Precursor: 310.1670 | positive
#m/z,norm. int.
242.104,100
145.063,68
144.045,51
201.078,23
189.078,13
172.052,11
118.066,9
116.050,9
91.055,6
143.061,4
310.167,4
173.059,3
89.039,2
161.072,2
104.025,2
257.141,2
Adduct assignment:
[M+H]+
Which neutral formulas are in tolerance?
C17H19N5O (+2.5 ppm), C12H19F4N5 (+6.7 ppm), C14H29ClNO2P (-8.8 ppm), C15H29Cl2NO (-9.4 ppm); 21 CHNOPSFCl formulas within 10 ppm
Molecular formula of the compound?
C17H19N5O
Note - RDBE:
11
What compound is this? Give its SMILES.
CC(C1CC1)N(CCC#N)C(=O)c1ccc(-n2ccnn2)cc1
MS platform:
Bruker timsTOF Pro 2
Collision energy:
40 eV
CCS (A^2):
182.9
